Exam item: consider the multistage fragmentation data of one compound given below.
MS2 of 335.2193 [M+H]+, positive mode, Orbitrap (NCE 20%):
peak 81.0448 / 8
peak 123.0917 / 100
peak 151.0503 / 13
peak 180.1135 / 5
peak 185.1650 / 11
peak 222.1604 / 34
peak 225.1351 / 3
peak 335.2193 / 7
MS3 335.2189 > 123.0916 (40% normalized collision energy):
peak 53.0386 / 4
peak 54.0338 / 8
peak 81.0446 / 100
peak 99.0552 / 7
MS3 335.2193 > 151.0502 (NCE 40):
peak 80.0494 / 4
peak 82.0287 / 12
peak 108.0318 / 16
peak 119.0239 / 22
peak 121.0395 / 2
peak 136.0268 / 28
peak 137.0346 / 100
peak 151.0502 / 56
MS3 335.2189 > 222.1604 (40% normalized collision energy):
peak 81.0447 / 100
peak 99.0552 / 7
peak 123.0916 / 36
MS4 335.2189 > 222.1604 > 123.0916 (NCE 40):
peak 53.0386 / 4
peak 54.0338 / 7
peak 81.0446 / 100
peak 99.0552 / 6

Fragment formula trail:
C16H27N6O2+ -(C9H16N4O2)-> C7H11N2+
C16H27N6O2+ -(C9H20N4)-> C7H7N2O2+
C16H27N6O2+ -(C4H7N3O)-> C12H20N3O+ -(C5H9NO)-> C7H11N2+
What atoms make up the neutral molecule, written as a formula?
C16H26N6O2
What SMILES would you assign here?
CCn1c(C2CC(OC)CN2Cc2ccnn2C(C)C)n[nH]c1=O
